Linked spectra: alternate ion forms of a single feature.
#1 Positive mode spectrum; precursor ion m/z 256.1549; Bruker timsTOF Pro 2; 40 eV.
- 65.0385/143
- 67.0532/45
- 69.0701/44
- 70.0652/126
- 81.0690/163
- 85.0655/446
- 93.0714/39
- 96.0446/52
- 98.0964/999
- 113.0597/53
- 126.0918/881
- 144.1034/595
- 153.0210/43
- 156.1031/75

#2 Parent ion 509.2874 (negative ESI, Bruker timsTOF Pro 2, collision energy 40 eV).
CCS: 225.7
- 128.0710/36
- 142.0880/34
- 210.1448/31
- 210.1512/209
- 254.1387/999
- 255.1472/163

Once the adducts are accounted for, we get 255.1476 from 256.1549 as [M+H]+, 255.1473 from 509.2874 as [2M-H]-.
- Anyone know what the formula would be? C13H21NO4
- Key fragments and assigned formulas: from the [M+H]+ precursor, 144.1034 C7H14NO2+, 126.0918 C7H12NO+, 98.0964 C6H12N+, 85.0655 C5H9O+, 81.0690 C6H9+
- Any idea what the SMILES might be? CC1CCC(C(=O)O)CN1C(=O)C1CCCOC1
